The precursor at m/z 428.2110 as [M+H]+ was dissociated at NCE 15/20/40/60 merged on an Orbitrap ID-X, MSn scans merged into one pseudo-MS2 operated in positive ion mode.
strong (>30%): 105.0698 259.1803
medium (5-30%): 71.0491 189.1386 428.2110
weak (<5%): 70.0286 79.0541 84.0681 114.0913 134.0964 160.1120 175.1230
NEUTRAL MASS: 427.2042
PRECURSOR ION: C22H30N5O2S+
FRAGMENTS: 259.1803 C16H23N2O+, 189.1386 C12H17N2+, 105.0698 C8H9+, 71.0491 C4H7O+, 70.0286 C3H4NO+
FORMULA: C22H29N5O2S
SMILES: CC(=O)Nc1ccc(SCCCC(=O)N2CCN(CCc3ccccc3)CC2)nn1
